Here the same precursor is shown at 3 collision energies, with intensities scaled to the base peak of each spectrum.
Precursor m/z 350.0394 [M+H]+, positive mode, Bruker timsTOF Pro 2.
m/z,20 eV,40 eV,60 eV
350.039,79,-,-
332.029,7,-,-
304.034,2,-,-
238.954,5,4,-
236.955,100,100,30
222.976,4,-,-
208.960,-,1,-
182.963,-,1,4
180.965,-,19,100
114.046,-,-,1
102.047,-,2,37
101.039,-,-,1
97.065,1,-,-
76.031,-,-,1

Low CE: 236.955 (C10H6BrO2+) most intense. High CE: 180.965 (C8H6Br+) most intense.
What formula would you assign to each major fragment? 236.955 C10H6BrO2+, 180.965 C8H6Br+, 102.047 C8H6+
Assigned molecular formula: C16H16BrNO3
2D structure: Cc1cc(Br)c2oc(C(=O)N3CC(O)(C4CC4)C3)cc2c1
